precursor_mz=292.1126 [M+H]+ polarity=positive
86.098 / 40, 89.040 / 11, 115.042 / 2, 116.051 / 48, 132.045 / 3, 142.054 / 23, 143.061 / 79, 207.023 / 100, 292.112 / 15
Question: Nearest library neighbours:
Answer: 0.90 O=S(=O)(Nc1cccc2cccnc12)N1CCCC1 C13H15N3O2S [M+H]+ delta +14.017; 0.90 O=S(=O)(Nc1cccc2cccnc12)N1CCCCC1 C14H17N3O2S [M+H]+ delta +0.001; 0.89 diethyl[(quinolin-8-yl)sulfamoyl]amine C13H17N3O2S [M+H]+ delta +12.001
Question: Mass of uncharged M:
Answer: 291.1041
Question: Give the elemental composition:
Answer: C14H17N3O2S
Question: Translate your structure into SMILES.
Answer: O=S(=O)(Nc1cnc2ccccc2c1)N1CCCCC1
Question: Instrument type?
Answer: Bruker timsTOF Pro 2
Question: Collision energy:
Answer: 20/40/60 eV combined
